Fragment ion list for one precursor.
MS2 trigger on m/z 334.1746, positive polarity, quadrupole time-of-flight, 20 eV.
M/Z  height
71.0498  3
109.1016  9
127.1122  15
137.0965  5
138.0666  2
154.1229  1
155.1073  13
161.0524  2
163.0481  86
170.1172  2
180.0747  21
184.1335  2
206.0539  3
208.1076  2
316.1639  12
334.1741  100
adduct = [M+H]+
precursor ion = C15H23F3N3O2+
fragments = 180.0747 C6H9F3N3+; 163.0481 C6H6F3N2+; 127.1122 C8H15O+
formula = C15H22F3N3O2
groups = amide; pyrazole; trifluoromethyl
smiles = CC(C)C1OCCCC1C(=O)NCc1cn(C)nc1C(F)(F)F
